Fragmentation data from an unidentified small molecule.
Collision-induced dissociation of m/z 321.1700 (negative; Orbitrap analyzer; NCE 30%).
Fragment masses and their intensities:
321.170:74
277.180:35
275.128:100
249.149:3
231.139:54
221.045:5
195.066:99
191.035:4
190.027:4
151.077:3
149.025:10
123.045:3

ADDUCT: [M-H]-
FORMULA: C18H26O5
GROUPS: ester; ketone; phenol; benzene ring
SMILES: CCCCCCCC(=O)c1c(O)cc(O)cc1CC(=O)OCC
NAME: Cytosporone b
